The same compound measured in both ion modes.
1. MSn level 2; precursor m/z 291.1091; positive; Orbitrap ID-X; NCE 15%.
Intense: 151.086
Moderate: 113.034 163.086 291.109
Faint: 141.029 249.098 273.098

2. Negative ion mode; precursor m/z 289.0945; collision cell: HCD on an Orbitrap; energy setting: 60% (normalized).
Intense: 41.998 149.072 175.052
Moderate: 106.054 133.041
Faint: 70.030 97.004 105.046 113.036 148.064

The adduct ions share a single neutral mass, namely 290.1018 from 291.1091 as [M+H]+; 290.1018 from 289.0945 as [M-H]-.
FORMULA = C13H14N4O4
FRAGMENTS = from the [M+H]+ precursor, 163.086 C9H11N2O+, 151.086 C8H11N2O+, 141.029 C5H5N2O3+, 113.034 C4H5N2O2+
SMILES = CC(=O)Nc1ccc(NC(=O)CN2CC(=O)NC2=O)cc1
